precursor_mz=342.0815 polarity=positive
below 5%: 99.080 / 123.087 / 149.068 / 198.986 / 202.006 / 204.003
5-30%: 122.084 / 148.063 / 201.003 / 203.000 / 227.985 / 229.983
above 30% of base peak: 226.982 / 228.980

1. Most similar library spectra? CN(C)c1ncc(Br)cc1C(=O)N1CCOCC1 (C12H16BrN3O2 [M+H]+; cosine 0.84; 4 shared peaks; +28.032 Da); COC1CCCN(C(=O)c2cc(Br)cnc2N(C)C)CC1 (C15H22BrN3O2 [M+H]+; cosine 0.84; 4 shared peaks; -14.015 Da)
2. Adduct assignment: [M+H]+
3. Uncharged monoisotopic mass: 341.0739
4. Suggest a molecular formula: C14H20BrN3O2
5. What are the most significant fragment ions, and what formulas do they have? 226.982 C8H8BrN2O+; 201.003 C7H10BrN2+; 122.084 C7H10N2+
6. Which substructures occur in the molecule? urea, pyridine, aryl bromide
7. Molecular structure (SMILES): Cc1ncc(NC(=O)NC2(C)CCCOC2)c(C)c1Br
8. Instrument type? Bruker timsTOF Pro 2
9. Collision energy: 40 eV
10. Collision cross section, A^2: 172.4
